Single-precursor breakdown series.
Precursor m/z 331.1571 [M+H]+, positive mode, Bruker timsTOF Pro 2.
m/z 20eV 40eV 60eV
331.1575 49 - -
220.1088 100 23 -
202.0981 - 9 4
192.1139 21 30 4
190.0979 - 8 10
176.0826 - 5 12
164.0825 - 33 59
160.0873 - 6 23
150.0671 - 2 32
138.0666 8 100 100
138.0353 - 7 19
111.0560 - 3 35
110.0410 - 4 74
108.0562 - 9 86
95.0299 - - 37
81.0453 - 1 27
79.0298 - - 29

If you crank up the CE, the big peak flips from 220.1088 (C11H14N3O2+) to 138.0666 (C6H8N3O+).
1. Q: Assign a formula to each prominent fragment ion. 220.1088 C11H14N3O2+, 160.0873 C9H10N3+, 138.0666 C6H8N3O+, 138.0353 C7H5FNO+, 110.0410 C6H5FN+, 108.0562 C5H6N3+, 95.0299 C6H4F+, 81.0453 C4H5N2+
2. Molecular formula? C17H19FN4O2
3. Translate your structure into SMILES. c1ccc(NC(=O)C2CCN(c3nccnc3OC)CC2)cc1F
